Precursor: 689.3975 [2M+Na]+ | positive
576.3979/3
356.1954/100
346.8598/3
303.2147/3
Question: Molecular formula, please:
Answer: C18H27N3O3
Question: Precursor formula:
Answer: C36H54N6NaO6+
Question: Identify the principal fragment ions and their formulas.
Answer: 356.1954 C18H27N3NaO3+
Question: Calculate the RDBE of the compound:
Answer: 7
Question: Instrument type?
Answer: Bruker timsTOF Pro 2
Question: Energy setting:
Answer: 20 eV
Question: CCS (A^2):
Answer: 246.9
